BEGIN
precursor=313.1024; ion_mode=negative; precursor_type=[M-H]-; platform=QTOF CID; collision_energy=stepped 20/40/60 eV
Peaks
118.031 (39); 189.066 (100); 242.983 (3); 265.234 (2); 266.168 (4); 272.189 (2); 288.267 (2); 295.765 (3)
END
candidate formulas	C17H18N2O2S (+2.5 ppm), C13H24ClFO3S (-7.0 ppm), C9H15ClN10O (-7.0 ppm), C10H18F3N4O2P (-7.2 ppm); 52 CHNOPSFCl formulas within 10 ppm
formula	C17H18N2O2S
groups	amide, benzene ring, thiophene
smiles	CCNC(=O)c1cccc(NC(=O)c2cc3c(s2)CCC3)c1
